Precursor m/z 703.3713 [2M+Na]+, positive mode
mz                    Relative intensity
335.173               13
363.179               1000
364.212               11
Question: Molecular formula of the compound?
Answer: C19H24N4O2
Question: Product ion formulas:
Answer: 363.179 C19H24N4NaO2+
Question: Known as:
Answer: 1-(1-benzylcyclobutanecarbonyl)-3-[(1H-1,2,3-triazol-1-yl)methyl]pyrrolidin-3-ol
Question: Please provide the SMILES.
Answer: O=C(N1CCC(O)(Cn2ccnn2)C1)C1(Cc2ccccc2)CCC1
Question: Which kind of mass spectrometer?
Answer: Bruker timsTOF Pro 2
Question: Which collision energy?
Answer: 20/40/60 eV combined
Question: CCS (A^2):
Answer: 290.6
